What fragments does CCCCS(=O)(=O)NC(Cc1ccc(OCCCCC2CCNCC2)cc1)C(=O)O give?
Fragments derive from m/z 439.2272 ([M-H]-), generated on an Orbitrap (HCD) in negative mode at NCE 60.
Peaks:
63.9620   1.000
121.0324   0.186
119.0497   0.169
79.9807   0.093
136.0433   0.068
72.0086   0.067
319.2015   0.044
64.9698   0.044
302.1750   0.022
